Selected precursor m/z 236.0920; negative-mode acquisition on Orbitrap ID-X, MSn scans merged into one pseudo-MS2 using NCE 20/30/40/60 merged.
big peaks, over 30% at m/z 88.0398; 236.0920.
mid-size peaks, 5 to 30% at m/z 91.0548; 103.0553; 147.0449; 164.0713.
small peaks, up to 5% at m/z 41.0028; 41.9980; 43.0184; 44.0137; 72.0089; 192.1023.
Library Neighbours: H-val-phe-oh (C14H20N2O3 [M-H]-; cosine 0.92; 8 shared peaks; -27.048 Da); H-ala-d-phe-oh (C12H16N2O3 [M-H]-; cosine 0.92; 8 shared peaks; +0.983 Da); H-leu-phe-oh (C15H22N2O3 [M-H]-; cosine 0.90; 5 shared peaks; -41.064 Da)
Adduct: [M-H]-
Neutral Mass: 237.1001
Candidate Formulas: C7H16ClN5O2 (+0.1 ppm), C10H17F2NOS (-2.6 ppm), C12H15NO4 (-3.5 ppm); 5 CHNOPSFCl formulas within 5 ppm
Formula: C12H15NO4
Diagnostic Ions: 41.9980 = cyanate
Class: Organic acids and derivatives / Carboxylic acids and derivatives
Np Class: Amino acids and Peptides > Small peptides
Smiles: CC(O)C(=O)NC(Cc1ccccc1)C(=O)O
Name: N-lactoyl-phenylalanine
Reported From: Mus musculus, Homo sapiens and 2 more
